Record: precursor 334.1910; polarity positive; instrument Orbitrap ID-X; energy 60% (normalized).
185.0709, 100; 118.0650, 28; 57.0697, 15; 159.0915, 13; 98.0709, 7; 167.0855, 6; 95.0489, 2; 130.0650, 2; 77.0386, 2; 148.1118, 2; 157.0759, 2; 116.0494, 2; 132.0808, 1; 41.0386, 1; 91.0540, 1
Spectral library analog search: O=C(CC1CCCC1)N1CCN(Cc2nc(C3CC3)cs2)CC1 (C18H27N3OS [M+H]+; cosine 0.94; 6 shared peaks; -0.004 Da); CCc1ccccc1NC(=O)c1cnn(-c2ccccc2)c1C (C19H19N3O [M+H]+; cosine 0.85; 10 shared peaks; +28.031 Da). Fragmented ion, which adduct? [M+H]+. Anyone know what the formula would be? C21H23N3O. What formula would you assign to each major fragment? 185.0709 C11H9N2O+, 159.0915 C10H11N2+, 57.0697 C4H9+. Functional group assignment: amide, benzene ring, pyrazole. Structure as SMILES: N(C(=O)c1cnn(-c2ccccc2)c1C)c1ccc(C(C)(C)C)cc1.
